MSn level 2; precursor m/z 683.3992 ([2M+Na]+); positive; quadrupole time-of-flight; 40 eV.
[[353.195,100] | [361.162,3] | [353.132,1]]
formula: C18H26N4O2
fragments: 353.195 C18H26N4NaO2+
